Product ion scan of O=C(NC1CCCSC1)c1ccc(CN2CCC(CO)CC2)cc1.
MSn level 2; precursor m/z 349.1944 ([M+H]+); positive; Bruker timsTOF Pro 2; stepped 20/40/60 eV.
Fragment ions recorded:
349.195 100 C19H29N2O2S+
106.066 71 C7H8N+
134.061 42 C8H8NO+
101.042 27 C5H9S+
232.134 21 C14H18NO2+
91.054 4 C7H7+
77.039 4 C6H5+
100.034 4 C5H8S+
Collision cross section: 198.2
